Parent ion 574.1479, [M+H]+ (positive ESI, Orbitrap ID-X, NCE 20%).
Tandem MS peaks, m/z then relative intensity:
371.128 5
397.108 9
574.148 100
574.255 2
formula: C25H22F3N7O4S
rdbe: 17
class: Organonitrogen compounds / Amines
smiles: CN(c1ccc(NC(=O)Nc2ccc(OC(F)(F)F)cc2)cc1)c1ccnc(Nc2cccc(S(N)(=O)=O)c2)n1
